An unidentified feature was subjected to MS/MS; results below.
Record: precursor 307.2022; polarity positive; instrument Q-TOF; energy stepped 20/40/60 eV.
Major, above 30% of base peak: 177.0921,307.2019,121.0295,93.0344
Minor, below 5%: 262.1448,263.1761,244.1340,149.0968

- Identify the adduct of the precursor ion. [M+H]+
- So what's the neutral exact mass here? 306.1943
- Report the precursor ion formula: C17H27N2O3+
- Key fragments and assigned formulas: 177.0921 C11H13O2+, 121.0295 C7H5O2+, 93.0344 C6H5O+
- What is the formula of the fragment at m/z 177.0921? C11H13O2+
- Which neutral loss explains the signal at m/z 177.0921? C6H14N2O
- Composition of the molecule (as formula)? C17H26N2O3
- What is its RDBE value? 6
- Functional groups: amide; alcohol; tertiary amine; benzene ring; pyrrolidine
- Record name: (3S,4S)-4-(dimethylamino)-1-[3-(2-methylpropoxy)benzoyl]pyrrolidin-3-ol
- Deduced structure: CC(C)COc1cccc(C(=O)N2CC(O)C(N(C)C)C2)c1
